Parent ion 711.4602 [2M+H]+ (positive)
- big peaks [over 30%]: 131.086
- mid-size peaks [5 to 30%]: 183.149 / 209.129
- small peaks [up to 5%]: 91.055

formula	C21H29N3O2
fragments	209.129 C11H17N2O2+; 183.149 C10H19N2O+; 131.086 C10H11+
diagnostic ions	91.055 = benzyl/tropylium
smiles	O=C(NCc1ccc(C2CC2)cc1)N1CCC(N2CCCCC2=O)CC1
instrument	Bruker timsTOF Pro 2
collision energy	60 eV
ccs	271.6
